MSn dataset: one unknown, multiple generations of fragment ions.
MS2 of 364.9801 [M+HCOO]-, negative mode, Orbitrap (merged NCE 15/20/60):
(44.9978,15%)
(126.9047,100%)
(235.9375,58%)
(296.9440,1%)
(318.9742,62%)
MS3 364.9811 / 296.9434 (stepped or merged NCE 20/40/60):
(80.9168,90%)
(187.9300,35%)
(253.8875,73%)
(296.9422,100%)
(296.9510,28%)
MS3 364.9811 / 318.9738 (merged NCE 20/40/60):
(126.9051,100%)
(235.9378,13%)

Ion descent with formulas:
C11H11FIN2O3-, minus CH2O2 gives C10H9FIN2O-
Question: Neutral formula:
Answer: C10H10FIN2O
Question: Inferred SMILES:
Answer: O=C(Nc1ccc(I)cc1F)NC1CC1
